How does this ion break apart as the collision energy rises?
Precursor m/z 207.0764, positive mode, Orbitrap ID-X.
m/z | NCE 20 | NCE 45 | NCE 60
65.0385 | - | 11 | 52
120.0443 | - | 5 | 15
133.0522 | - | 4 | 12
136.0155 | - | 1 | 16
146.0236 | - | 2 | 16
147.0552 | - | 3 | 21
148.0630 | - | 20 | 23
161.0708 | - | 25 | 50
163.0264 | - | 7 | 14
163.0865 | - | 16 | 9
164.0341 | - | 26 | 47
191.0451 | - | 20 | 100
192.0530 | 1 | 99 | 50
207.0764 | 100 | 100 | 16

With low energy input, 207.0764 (C10H11N2O3+) is the prominent product ion; with high energy input, 191.0451 (C9H7N2O3+) is.
Question: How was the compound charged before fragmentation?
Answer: [M+H]+
Question: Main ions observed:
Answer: 192.0530 C9H8N2O3+; 191.0451 C9H7N2O3+; 164.0341 C8H6NO3+; 163.0865 C9H11N2O+; 163.0264 C8H5NO3+; 161.0708 C9H9N2O+; 148.0630 C8H8N2O+; 147.0552 C8H7N2O+
Question: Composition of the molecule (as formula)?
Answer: C10H10N2O3
Question: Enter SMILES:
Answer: CN(C)c1nc2cc(C(=O)O)ccc2o1
